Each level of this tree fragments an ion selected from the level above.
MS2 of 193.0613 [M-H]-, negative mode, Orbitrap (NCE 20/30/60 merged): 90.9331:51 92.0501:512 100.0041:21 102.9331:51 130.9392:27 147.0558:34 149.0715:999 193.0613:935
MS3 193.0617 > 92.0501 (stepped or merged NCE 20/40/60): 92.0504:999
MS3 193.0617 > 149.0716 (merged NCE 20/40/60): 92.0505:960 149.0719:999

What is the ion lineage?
C9H9N2O3- -(C3H3NO3)-> C6H6N-
C9H9N2O3- -(CO2)-> C8H9N2O-
{"formula": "C9H10N2O3", "class": "Benzenoids > Benzene and substituted derivatives > Benzoic acids and derivatives", "smiles": "Nc1ccc(C(=O)NCC(=O)O)cc1", "name": "4-Aminohippuric acid"}
